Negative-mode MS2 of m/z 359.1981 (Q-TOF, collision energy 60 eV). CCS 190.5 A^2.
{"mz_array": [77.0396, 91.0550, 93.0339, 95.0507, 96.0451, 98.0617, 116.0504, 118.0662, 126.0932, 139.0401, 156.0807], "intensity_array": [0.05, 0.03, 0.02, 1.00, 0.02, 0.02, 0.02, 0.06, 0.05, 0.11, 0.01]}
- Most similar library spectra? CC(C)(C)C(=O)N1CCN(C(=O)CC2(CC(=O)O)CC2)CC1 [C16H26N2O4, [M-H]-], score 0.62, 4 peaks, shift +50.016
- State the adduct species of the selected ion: [M-H]-
- Formulas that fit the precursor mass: C11H30FN6O4P (+1.0 ppm), C20H28N2O4 (+1.3 ppm), C20H31ClF2O (+6.2 ppm), C19H31F2O2P (+6.7 ppm); 40 CHNOPSFCl formulas within 10 ppm
- Which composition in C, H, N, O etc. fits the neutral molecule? C20H28N2O4
- Fragment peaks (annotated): 139.0401 C7H7O3-; 126.0932 C7H12NO-; 118.0662 C8H8N-; 95.0507 C6H7O-; 77.0396 C6H5-
- Resolved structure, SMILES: CN(CC1(O)CCN(Cc2ccccc2)C1)C(=O)CC1(CC(=O)O)CC1
- Which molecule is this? 2-[1-({[(1-benzyl-3-hydroxypyrrolidin-3-yl)methyl](methyl)carbamoyl}methyl)cyclopropyl]acetic acid
